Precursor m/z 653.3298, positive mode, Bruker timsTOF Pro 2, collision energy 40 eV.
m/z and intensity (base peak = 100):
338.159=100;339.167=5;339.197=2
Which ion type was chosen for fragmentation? [2M+Na]+. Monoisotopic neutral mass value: 315.1695. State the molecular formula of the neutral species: C16H21N5O2.
